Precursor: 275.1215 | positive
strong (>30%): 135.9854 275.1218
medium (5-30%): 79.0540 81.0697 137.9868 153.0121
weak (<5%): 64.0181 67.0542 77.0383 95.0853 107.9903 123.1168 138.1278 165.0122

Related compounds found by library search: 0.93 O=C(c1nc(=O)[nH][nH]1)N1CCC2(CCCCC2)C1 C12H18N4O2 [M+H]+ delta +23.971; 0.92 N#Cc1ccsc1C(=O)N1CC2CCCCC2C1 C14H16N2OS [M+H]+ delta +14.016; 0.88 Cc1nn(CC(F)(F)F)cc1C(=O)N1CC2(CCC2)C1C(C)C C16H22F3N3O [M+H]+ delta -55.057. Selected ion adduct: [M+H]+. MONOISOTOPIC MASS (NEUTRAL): 274.1140. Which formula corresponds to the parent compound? C15H18N2OS. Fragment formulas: 165.0122 C7H5N2OS+, 153.0121 C6H5N2OS+, 135.9854 C6H2NOS+, 81.0697 C6H9+, 79.0540 C6H7+. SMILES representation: N#Cc1ccsc1C(=O)N1CCC2(CCCCC2)C1. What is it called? 2-{2-azaspiro[4.5]decane-2-carbonyl}thiophene-3-carbonitrile. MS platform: Bruker timsTOF Pro 2. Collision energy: stepped 20/40/60 eV. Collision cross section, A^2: 163.4.
